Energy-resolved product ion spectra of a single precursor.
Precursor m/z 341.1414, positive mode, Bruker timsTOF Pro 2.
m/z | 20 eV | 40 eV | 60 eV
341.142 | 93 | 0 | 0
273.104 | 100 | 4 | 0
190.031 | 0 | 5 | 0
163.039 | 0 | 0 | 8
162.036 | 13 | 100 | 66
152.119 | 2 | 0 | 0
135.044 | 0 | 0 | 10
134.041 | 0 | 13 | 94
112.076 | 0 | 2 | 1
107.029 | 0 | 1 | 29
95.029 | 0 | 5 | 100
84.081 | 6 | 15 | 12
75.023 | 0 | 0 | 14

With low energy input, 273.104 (C15H14FN2O2+) is the prominent product ion; with high energy input, 95.029 (C6H4F+) is.
1. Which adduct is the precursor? [M+H]+
2. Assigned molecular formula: C18H17FN4O2
3. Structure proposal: O=C(c1cc(-c2cccc(F)c2)no1)N1CCCC(n2cccn2)C1
